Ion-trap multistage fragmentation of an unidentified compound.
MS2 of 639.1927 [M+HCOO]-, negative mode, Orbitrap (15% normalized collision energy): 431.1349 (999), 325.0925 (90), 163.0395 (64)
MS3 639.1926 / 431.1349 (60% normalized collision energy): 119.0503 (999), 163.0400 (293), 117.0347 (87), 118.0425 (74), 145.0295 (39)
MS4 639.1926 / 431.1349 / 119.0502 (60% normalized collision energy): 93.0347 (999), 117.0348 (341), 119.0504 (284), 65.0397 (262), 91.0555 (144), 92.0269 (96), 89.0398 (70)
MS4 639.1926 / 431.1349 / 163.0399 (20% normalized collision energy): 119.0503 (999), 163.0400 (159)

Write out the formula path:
C29H35O16-, minus C7H12O7 gives C22H23O9-, minus C14H16O8 gives C8H7O-
C29H35O16-, minus C7H12O7 gives C22H23O9-, minus C13H16O6 gives C9H7O3-
{"formula": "C28H34O14", "smiles": "OC1C(Oc2ccc(COC(=O)C=Cc3ccc(OC4OC(CO)C(O)C(O)C4O)cc3)cc2)OC(CO)C(O)C1O", "name": "Shancigusin I"}
